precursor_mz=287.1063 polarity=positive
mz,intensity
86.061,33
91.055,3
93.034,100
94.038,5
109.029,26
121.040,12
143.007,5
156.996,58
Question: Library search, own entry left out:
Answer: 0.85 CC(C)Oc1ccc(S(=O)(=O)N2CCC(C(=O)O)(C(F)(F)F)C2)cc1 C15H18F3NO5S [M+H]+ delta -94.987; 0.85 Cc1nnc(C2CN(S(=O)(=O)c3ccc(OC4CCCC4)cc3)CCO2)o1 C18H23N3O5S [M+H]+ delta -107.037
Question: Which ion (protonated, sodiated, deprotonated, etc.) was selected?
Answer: [M+H]+
Question: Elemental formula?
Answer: C12H18N2O4S
Question: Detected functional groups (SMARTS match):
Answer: primary amine; sulfonamide; benzene ring; morpholine
Question: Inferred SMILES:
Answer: O(CCN)c1ccc(S(=O)(=O)N2CCOCC2)cc1
Question: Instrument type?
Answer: Bruker timsTOF Pro 2
Question: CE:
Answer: 40 eV
Question: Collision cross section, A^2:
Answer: 193.0
